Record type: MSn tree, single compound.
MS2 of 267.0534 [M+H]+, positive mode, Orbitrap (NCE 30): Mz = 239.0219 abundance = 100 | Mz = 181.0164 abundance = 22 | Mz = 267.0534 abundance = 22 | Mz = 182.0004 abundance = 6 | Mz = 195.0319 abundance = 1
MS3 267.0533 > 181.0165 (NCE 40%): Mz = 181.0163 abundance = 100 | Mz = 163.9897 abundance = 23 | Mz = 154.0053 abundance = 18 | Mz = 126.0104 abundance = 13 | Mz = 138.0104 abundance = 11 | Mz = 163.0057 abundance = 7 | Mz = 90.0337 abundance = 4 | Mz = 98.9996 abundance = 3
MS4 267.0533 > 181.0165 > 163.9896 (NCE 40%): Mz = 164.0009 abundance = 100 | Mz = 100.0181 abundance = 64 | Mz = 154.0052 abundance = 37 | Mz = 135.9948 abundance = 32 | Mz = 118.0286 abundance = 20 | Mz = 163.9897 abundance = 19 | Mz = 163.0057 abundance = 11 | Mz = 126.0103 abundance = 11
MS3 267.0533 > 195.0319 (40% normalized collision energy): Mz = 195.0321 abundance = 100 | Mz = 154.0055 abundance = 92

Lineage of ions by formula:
C12H12ClN2O3+ -(C4H6O2)-> C8H6ClN2O+ -(H3N)-> C8H3ClNO+
C12H12ClN2O3+ -(C3H4O2)-> C9H8ClN2O+
formula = C12H11ClN2O3
smiles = CCOC(=O)Cn1cnc2cc(Cl)ccc2c1=O
